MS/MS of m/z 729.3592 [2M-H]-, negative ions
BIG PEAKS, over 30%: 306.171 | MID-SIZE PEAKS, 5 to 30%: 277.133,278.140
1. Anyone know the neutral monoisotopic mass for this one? 365.1838
2. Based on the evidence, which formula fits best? C19H27NO6
3. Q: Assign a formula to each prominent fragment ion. 306.171 C17H24NO4-; 278.140 C15H20NO4-
4. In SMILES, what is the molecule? C(C)Oc1cc(C(=O)N2CCOCC2CC(C)C)ccc1OCC(=O)O
5. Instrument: Bruker timsTOF Pro 2
6. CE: 60 eV
7. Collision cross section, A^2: 265.2
